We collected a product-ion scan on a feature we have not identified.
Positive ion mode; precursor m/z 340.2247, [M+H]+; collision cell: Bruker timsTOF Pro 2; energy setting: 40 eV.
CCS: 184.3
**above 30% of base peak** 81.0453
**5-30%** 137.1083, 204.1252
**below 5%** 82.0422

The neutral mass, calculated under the [M+H]+ assumption, is 340.2247 - 1.0073 = 339.2174 Da.
Note: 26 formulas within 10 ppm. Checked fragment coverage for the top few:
C15H34NO5P -0.1 ppm, 100%
C18H25N7 +0.8 ppm, 99%
C17H29N3O4 +4.8 ppm, 100%
C15H29N7S -9.1 ppm, 100%
Tie-break: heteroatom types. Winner C18H25N7 (+0.8 ppm, RDBE 10); runner-up C17H29N3O4 needs more element kinds.
Main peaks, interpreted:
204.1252 C10H14N5+, loss of C8H12N2
137.1083 C8H13N2+, loss of C10H13N5
81.0453 C4H5N2+, loss of C14H21N5
Formula C18H25N7 - structure CC(C)(C)n1cc(CN2CCC(Nc3ccc4nccn4n3)C2)cn1.
